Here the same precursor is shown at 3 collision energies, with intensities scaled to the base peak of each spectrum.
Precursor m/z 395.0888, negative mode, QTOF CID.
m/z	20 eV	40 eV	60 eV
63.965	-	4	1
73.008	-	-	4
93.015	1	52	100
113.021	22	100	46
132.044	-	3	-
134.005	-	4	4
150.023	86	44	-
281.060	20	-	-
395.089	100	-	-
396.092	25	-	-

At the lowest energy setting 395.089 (C18H17F2N2O4S-) is the base peak; at the highest, 93.015 (C6H2F-) is.
1. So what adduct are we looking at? [M-H]-
2. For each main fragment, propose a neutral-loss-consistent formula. 281.060 C12H13N2O4S-; 150.023 C4H8NO3S-; 113.021 C6H3F2-; 93.015 C6H2F-
3. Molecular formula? C18H18F2N2O4S
4. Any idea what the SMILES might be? O1CCN(S(=O)(=O)c2ccccc2CNC(=O)c2cc(F)ccc2F)CC1
